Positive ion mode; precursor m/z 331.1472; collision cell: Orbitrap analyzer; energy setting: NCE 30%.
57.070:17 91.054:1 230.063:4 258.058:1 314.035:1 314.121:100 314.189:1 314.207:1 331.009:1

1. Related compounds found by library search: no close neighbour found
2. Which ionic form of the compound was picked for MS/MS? [M+H]+
3. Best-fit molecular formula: C18H22N2O2S
4. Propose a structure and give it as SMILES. C(c1ccccc1)c1sc(NC(=O)C(C)(C)C)c(C(N)=O)c1C
